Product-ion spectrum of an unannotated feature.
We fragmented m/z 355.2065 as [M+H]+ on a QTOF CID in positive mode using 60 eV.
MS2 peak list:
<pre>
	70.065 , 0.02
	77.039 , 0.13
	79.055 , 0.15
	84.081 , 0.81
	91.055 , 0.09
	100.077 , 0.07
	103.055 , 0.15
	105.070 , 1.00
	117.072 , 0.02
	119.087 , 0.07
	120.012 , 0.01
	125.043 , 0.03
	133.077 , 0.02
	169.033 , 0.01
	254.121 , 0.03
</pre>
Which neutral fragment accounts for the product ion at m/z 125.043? C11H22N2O3. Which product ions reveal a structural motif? 77.039 = phenyl. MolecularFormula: C18H30N2O3S. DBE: 5. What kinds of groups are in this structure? amide; tertiary amine; benzene ring. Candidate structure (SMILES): CC(C)(C)NC(=O)CN(CC)CCS(=O)(=O)c1cc(C)ccc1C.
